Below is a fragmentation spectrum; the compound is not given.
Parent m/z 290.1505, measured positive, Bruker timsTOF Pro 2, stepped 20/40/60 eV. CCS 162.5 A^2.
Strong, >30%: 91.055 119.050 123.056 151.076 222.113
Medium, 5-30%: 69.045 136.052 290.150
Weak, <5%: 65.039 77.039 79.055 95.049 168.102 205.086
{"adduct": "[M+H]+", "formula": "C15H19N3O3", "smiles": "COc1cc(CCNC(=O)CCn2cccn2)ccc1O"}
